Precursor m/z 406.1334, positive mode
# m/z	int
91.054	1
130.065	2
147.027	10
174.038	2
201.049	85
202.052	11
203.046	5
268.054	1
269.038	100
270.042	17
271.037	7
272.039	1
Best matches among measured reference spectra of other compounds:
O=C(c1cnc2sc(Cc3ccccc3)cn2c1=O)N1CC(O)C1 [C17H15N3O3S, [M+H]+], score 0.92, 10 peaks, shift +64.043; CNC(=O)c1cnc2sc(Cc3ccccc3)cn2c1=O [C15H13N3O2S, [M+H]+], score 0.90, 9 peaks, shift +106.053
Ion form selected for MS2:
[M+H]+
Q: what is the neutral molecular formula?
C21H19N5O2S
Which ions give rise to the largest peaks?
269.038 C14H9N2O2S+
What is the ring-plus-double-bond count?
15
Does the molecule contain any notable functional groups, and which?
amide; benzene ring; thiazole; pyrimidine; alkyne
Best-matching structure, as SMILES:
C#CCCC1(CCNC(=O)c2cnc3sc(Cc4ccccc4)cn3c2=O)N=N1
Instrument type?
Bruker timsTOF Pro 2
CE:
40 eV
CCS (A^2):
199.5
